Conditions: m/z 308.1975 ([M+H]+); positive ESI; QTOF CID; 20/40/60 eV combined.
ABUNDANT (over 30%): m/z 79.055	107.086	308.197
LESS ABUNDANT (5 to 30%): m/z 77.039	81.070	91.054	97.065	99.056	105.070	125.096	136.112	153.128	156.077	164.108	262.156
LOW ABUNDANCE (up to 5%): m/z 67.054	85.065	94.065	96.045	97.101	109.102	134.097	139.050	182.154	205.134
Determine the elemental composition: C16H25N3O3
Top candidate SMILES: CCOC1CC(NCC(=O)Nc2cc(C)on2)C12CCCC2
Proper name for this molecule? 2-({3-ethoxyspiro[3.4]octan-1-yl}amino)-N-(5-methyl-1,2-oxazol-3-yl)acetamide
